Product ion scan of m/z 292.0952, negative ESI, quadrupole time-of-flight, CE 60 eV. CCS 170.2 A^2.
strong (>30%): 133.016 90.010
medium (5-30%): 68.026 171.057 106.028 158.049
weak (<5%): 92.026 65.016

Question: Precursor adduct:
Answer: [M-H]-
Question: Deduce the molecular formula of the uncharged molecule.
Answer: C14H11N7O
Question: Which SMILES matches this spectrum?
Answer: N#Cc1cnn(C(=O)c2ccc(Cn3cncn3)cc2)c1N
